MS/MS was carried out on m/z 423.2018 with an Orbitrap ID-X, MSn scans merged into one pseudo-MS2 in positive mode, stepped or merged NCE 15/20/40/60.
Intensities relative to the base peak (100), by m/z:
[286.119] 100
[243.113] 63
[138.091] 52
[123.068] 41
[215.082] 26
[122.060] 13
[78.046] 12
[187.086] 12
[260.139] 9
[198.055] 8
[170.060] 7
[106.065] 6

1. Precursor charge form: [M+H]+
2. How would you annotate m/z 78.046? C6H6+
3. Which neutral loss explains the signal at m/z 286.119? C8H11NO
4. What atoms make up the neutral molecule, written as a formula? C23H26N4O4
5. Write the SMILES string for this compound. CCOc1ccc(-c2ccc(=O)n(CCNC(=O)Nc3cc(C)ccc3OC)n2)cc1
